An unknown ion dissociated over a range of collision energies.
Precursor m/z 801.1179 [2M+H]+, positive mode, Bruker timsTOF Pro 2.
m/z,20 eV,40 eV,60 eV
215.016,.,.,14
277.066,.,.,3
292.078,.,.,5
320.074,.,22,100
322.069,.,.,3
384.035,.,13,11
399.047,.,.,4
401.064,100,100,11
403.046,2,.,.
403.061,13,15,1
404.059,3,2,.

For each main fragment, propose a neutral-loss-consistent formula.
320.074 C19H14NO2S+; 215.016 C12H7O2S+
Molecular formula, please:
C19H16N2O4S2
What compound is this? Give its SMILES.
NS(=O)(=O)c1ccc(CNC(=O)c2cc3c(s2)-c2ccccc2OC3)cc1
Proposed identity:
N-[(4-sulfamoylphenyl)methyl]-4H-thieno[3,2-c]chromene-2-carboxamide
